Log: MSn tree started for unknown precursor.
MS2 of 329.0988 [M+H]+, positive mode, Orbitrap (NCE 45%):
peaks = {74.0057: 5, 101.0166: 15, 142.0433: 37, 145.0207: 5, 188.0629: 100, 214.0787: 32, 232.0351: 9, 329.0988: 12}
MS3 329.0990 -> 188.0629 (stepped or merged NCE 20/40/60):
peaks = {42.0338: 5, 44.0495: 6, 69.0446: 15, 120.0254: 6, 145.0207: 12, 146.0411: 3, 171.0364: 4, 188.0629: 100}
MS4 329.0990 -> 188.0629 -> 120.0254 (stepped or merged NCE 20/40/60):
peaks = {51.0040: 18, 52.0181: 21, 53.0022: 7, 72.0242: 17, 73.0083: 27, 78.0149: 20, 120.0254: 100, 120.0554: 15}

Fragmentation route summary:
C12H15F2N6OS+ -(C5H7N3S)-> C7H8F2N3O+
{"formula": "C12H14F2N6OS", "name": "6-(difluoromethyl)-2-[4-(3-methyl-1,2,4-thiadiazol-5-yl)piperazin-1-yl]-3,4-dihydropyrimidin-4-one", "smiles": "Cc1nsc(N2CCN(c3nc(C(F)F)cc(=O)[nH]3)CC2)n1"}
